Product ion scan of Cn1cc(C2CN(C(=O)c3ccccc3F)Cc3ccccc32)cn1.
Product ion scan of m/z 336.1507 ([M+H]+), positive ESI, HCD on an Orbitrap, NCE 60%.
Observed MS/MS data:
83.0600 63
113.0393 26
115.0538 50
123.0236 999
